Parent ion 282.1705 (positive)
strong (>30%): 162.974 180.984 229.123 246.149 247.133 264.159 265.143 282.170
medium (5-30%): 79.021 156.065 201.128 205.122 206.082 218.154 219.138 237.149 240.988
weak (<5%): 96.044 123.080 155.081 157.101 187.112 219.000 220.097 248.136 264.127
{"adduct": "[M+H]+", "candidate_formulas": "C8H23N7O2S (-0.6 ppm), C15H23NO4 (+1.8 ppm), C10H24ClN5O2 (+4.9 ppm); 6 CHNOPSFCl formulas within 5 ppm", "formula": "C15H23NO4", "fragments": "265.143 C15H21O4+, 264.159 C15H22NO3+, 247.133 C15H19O3+", "neutral_losses": "H3N (ammonia) to 265.143; H2O (water) to 264.159", "class": "Lipids and lipid-like molecules > Fatty Acyls > Fatty acids and conjugates", "name": "Secocycloheximide A", "smiles": "CC1CC(=CCC(CC(N)=O)CC(=O)O)C(=O)C(C)C1", "instrument": "Orbitrap ID-X", "collision_energy": "NCE 15%"}
